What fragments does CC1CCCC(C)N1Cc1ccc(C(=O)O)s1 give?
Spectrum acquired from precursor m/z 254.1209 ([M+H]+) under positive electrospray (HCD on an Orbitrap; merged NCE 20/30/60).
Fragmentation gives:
# mass|Relative intensity|Ion
44.979|3|
53.038|5|C4H5+
85.010|8|C4H5S+
97.010|23|C5H5S+
112.112|14|C7H14N+
113.005|40|C5H5OS+
141.000|100|C6H5O2S+
254.121|30|C13H20NO2S+
